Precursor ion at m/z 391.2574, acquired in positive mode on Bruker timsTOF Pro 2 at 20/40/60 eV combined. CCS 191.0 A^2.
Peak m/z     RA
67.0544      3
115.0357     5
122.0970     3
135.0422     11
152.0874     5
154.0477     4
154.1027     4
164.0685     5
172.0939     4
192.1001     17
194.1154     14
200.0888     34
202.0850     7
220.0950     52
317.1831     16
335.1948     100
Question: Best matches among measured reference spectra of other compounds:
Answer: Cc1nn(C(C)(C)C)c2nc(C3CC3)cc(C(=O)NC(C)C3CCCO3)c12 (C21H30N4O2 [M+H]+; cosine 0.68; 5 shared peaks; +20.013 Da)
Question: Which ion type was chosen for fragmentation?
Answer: [M+H]+
Question: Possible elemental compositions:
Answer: C13H33F3N8S (+0.1 ppm), C20H33F3N2O2 (+1.8 ppm), C22H34N2O4 (-4.4 ppm), C22H40ClFS (-5.6 ppm), C20H39FN2S2 (-9.6 ppm); 34 CHNOPSFCl formulas within 10 ppm
Question: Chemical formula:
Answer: C20H33F3N2O2
Question: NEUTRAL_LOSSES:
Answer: C4H8 (butene) to 335.1948
Question: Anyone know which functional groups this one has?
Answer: urea, piperidine, trifluoromethyl
Question: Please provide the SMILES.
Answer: CC(C)(C)OC1CC(CCNC(=O)N2CCC(C(F)(F)F)C3(CCC3)C2)C1
